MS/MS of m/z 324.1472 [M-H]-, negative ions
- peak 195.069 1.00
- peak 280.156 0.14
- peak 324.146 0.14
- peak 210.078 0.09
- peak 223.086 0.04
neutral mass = 325.1539
formula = C17H19N5O2
smiles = CCC(C)C(Nc1cc(-c2ccccc2)nc2ncnn12)C(=O)O
instrument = Bruker timsTOF Pro 2
collision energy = 20 eV
ccs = 182.3
